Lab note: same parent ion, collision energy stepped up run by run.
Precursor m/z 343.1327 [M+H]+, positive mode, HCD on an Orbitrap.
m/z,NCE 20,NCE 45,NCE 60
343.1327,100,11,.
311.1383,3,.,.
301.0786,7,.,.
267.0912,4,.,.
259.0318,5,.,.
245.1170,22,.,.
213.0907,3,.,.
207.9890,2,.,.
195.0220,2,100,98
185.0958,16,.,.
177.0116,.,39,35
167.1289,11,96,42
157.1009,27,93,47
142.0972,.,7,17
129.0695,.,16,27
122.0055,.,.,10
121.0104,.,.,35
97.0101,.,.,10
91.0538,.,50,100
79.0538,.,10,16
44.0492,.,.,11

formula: C16H18N6OS
smiles: CC(C)c1nnc2n1CCN(C(=O)c1cc(-c3cccs3)[nH]n1)C2
name: 5-[3-(PROPAN-2-YL)-5H,6H,7H,8H-[1,2,4]TRIAZOLO[4,3-A]PYRAZINE-7-CARBONYL]-3-(THIOPHEN-2-YL)-1H-PYRAZOLE
